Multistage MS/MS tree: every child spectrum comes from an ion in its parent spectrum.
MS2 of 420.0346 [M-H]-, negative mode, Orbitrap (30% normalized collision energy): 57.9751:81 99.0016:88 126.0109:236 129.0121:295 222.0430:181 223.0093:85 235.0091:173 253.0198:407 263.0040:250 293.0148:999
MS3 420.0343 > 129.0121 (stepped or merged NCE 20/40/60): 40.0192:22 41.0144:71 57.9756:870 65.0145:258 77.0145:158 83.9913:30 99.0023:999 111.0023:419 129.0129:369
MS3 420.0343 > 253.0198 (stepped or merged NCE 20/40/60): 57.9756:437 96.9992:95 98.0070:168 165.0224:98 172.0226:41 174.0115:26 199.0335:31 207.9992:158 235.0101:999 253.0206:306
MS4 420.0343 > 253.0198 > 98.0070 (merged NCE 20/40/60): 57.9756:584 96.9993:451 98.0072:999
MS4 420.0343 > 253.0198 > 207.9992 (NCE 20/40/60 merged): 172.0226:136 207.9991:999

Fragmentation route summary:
C19H16Cl2N3O2S- -(C15H11Cl2NO)-> C4H5N2OS-
FORMULA	C19H17Cl2N3O2S
SMILES	O=C(CSc1ncc(CO)n1Cc1ccc(Cl)cc1)Nc1cccc(Cl)c1
